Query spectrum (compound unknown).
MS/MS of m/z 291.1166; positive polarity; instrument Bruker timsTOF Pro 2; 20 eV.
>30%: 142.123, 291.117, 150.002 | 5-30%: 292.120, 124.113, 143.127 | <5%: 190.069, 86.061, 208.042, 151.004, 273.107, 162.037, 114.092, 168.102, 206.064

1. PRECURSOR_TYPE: [M+H]+
2. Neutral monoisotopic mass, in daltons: 290.1089
3. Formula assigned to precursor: C15H19N2O2S+
4. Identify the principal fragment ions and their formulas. 150.002 C7H4NOS+; 142.123 C8H16NO+; 124.113 C8H14N+
5. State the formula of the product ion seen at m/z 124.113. C8H14N+
6. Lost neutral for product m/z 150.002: C8H15NO
7. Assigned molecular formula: C15H18N2O2S
8. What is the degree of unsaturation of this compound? 8
9. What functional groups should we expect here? amide, morpholine, thiophene
10. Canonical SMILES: CC1CN(C(=O)c2cc3sccc3[nH]2)CC2(CCC2)O1
11. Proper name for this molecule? 6-methyl-8-{4H-thieno[3,2-b]pyrrole-5-carbonyl}-5-oxa-8-azaspiro[3.5]nonane
